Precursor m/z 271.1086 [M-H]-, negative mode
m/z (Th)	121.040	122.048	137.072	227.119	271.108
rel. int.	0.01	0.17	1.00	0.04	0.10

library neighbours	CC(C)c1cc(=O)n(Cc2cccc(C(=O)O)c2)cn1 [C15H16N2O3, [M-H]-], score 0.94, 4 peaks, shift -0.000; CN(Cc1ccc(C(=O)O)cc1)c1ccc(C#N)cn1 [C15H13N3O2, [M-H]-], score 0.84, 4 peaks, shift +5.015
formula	C15H16N2O3
fragments	227.119 C14H15N2O-; 137.072 C7H9N2O-; 122.048 C6H6N2O-
smiles	CCc1ncn(Cc2cccc(C(=O)O)c2)c(=O)c1C
instrument	Bruker timsTOF Pro 2
collision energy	stepped 20/40/60 eV
ccs	186.1
